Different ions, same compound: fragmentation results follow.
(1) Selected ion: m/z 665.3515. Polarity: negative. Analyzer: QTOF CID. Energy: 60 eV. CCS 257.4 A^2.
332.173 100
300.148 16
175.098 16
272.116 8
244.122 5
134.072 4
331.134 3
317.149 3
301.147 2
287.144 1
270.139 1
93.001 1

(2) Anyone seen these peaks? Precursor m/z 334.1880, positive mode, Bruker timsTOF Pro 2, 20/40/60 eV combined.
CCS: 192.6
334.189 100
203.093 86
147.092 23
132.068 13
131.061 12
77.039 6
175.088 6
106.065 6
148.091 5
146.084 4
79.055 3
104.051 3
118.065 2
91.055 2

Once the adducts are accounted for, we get 333.1794 from 665.3515 as [2M-H]-, 333.1807 from 334.1880 as [M+H]+.
Q: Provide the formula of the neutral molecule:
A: C16H23N5O3
Q: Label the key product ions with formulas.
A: from the [2M-H]- precursor, 332.173 C16H22N5O3-, 300.148 C15H18N5O2-, 272.116 C13H14N5O2-, 244.122 C12H14N5O-, 134.072 C7H8N3-
Q: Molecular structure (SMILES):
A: COC1CCOCC1NC(=O)c1cc(-c2c(C)nn(C)c2C)n[nH]1
